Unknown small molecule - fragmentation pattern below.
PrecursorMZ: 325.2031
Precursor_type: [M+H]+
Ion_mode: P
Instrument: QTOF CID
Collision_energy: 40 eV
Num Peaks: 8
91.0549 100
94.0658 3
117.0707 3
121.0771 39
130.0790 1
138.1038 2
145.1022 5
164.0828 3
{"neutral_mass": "324.1950", "fragments": "145.1022 C11H13+; 121.0771 C7H9N2+; 91.0549 C7H7+", "formula": "C19H24N4O", "rdbe": "10", "groups": "urea, benzene ring, pyrazole", "smiles": "O=C(NC1CCc2[nH]ncc2C1)NC(c1ccccc1)C1CCC1"}
